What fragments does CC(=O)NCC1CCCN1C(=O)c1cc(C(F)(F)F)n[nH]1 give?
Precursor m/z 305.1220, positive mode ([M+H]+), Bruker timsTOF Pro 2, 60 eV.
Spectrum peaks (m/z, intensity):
(84.081,14) "C5H10N+",(87.004,34),(114.999,24),(143.006,39) "C5HF2N2O+",(163.012,100) "C5H2F3N2O+"
CCS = 163.8
